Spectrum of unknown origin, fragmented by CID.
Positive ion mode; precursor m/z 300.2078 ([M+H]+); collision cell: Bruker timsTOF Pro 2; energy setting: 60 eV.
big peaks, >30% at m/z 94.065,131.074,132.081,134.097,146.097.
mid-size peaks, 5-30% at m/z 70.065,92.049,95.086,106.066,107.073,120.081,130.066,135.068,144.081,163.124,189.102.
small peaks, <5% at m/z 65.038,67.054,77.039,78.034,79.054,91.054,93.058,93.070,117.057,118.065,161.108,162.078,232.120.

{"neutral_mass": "299.1998", "fragments": "134.097 C9H12N+, 131.074 C9H9N+, 94.065 C6H8N+", "diagnostic_ions": "70.065 = pyrrolinium (proline/pyrrolidine immonium)", "formula": "C18H25N3O", "rdbe": "8", "groups": "urea; pyridine; pyrrolidine", "smiles": "Cc1cccc(C2CCCN2C(=O)NC2CC3CCC2C3)n1"}
